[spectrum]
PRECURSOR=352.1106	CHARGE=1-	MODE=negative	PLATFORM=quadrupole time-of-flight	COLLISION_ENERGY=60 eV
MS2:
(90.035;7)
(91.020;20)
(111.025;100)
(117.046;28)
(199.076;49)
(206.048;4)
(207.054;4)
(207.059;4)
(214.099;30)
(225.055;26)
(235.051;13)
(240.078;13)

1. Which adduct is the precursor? [M-H]-
2. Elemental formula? C19H16FN3O3
3. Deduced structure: CCc1cc(=O)[nH]c(-c2cccc(NC(=O)c3ccc(O)cc3F)c2)n1
4. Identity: N-[3-(4-ethyl-6-oxo-1,6-dihydropyrimidin-2-yl)phenyl]-2-fluoro-4-hydroxybenzamide
